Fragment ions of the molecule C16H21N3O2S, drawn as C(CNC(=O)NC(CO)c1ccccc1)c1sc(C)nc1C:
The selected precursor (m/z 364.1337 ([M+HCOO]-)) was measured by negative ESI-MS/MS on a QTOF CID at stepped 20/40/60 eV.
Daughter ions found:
{"peaks": {"77.037": 73,"77.041": 57,"118.065": 1000,"118.070": 203,"126.041": 94,"132.065": 46,"149.070": 235,"161.071": 77,"288.118": 626,"288.123": 277,"300.118": 164,"300.123": 114}}
